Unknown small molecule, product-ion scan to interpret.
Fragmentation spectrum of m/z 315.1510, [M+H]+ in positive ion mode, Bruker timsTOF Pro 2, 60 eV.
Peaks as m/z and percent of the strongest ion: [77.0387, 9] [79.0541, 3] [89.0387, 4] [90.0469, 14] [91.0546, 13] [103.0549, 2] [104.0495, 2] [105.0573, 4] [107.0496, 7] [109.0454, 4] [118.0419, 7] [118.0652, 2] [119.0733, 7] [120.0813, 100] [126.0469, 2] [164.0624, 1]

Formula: C18H19FN2O2
Smiles: CNC(=O)c1ccc(CN(C)C(=O)Cc2ccccc2F)cc1
